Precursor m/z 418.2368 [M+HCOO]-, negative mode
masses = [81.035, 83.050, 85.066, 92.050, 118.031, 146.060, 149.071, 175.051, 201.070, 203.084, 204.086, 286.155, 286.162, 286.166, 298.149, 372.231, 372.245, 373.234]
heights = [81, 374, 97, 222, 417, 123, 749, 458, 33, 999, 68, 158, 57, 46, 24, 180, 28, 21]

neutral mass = 373.2365
candidate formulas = C19H36NO4P (+1.1 ppm), C21H31N3O3 (+5.5 ppm), C18H35ClF3NO (+7.2 ppm), C13H30F3N7O2 (-7.3 ppm); 29 CHNOPSFCl formulas within 10 ppm
formula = C21H31N3O3
fragments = 372.231 C21H30N3O3-; 203.084 C11H11N2O2-; 175.051 C9H7N2O2-; 118.031 C7H4NO-; 92.050 C6H6N-; 85.066 C5H9O-; 83.050 C5H7O-; 81.035 C5H5O-
rdbe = 8
smiles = CNC(=O)c1cccc(NC(=O)C(C)N2CCC(OC3CCCC3)CC2)c1
name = 3-{2-[4-(cyclopentyloxy)piperidin-1-yl]propanamido}-N-methylbenzamide
instrument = Bruker timsTOF Pro 2
collision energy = 60 eV
ccs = 214.2
